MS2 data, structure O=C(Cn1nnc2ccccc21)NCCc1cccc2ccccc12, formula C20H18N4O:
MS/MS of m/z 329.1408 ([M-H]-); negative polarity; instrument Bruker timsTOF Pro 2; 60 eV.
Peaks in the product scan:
dominant (>30%) | 77.040 118.042 [C6H4N3-]
intermediate (5-30%) | 141.069 [C11H9-]
minor (<5%) | 90.035
